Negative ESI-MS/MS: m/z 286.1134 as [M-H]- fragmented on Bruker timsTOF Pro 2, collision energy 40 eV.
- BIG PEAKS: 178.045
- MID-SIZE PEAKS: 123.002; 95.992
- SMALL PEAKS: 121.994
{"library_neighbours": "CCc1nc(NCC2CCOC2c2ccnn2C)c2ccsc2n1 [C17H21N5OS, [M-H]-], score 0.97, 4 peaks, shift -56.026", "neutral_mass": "287.1205", "formula": "C14H17N5S", "smiles": "CCc1nc(NCc2[nH]nc(C)c2C)c2ccsc2n1"}
